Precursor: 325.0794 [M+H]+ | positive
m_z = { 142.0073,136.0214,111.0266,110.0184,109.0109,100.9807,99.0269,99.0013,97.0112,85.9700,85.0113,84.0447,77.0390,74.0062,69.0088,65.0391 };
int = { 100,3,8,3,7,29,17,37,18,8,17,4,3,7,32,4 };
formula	C13H16N4O2S2
precursor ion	C13H17N4O2S2+
smiles	Cc1nnc(NC(=O)N2CC(C)OC(c3ccsc3)C2)s1
instrument	Bruker timsTOF Pro 2
collision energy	60 eV
ccs	180.7
